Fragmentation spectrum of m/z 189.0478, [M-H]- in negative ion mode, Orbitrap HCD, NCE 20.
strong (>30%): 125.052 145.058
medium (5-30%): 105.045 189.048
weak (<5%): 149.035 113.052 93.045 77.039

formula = C7H8F2N2O2
smiles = Cc1cc(C(F)F)n(CC(=O)O)n1
